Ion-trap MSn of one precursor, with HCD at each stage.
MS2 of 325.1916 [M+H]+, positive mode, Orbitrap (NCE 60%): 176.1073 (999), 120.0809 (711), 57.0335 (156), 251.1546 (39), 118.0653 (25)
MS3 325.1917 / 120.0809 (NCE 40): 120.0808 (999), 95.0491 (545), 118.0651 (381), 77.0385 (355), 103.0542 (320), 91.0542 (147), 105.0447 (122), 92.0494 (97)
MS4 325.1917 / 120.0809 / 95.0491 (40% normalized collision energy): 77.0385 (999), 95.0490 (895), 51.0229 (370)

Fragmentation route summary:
C20H25N2O2+, minus C12H15NO2 gives C8H10N+
Formula: C20H24N2O2
Smiles: CCC(=O)N(CCN(C(=O)CC)c1ccccc1)c1ccccc1
